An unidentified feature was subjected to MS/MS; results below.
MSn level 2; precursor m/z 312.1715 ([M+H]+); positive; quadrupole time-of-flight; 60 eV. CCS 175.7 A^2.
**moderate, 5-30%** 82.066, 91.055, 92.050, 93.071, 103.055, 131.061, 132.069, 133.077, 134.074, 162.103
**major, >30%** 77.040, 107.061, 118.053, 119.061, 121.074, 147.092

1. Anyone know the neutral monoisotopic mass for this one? 311.1634
2. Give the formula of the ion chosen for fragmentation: C18H22N3O2+
3. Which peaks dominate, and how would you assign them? 147.092 C9H11N2+; 119.061 C7H7N2+; 118.053 C7H6N2+; 107.061 C6H7N2+; 77.040 C6H5+
4. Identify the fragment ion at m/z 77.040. C6H5+
5. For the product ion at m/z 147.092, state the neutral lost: C9H11NO2
6. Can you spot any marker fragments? 77.040 = phenyl
7. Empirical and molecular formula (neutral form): C18H21N3O2
8. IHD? 10
9. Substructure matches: amide; benzene ring; piperidine; pyrimidine
10. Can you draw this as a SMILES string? CC(Oc1ccccc1)C(=O)N1CCC(c2ccncn2)CC1
